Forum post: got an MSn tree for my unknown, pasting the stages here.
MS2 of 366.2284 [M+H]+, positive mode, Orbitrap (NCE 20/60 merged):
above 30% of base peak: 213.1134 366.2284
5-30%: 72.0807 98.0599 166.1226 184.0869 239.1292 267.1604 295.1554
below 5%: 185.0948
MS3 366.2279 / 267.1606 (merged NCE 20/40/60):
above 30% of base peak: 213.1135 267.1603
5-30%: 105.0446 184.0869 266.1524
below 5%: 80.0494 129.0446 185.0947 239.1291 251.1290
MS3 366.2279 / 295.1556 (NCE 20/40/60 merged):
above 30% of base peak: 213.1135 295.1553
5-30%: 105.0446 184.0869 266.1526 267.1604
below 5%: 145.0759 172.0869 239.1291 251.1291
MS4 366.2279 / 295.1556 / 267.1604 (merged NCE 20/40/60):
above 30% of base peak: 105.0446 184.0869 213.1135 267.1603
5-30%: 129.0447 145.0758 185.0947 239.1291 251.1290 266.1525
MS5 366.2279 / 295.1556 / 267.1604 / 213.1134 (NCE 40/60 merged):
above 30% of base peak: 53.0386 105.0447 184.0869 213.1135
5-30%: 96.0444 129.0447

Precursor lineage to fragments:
C21H28N5O+, minus C5H9NO gives C16H19N4+
C21H28N5O+, minus C4H9N gives C17H19N4O+, minus CO gives C16H19N4+, minus C4H6 gives C12H13N4+
Formula: C21H27N5O
Smiles: CCc1cc(N2CCC(C(=O)N3CCCC3)CC2)nc(-c2ccccn2)n1
